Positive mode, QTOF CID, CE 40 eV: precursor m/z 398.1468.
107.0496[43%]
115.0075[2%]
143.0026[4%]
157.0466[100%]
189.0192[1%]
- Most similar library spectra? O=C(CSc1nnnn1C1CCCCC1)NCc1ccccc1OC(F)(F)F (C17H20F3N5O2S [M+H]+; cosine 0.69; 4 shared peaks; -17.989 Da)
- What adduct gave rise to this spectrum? [M+H]+
- Which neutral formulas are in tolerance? C12H25F2NO11 (-0.1 ppm), C17H21F2N5O2S (+2.8 ppm), C21H26Cl2FNO (+5.0 ppm), C24H19N3O3 (-7.9 ppm); 129 CHNOPSFCl formulas within 10 ppm
- Composition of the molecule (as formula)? C17H21F2N5O2S
- Class-specific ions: 107.0496 = hydroxybenzyl
- SMILES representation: CN(Cc1ccc(OC(F)F)cc1)C(=O)CSc1nnnn1C1CCCC1
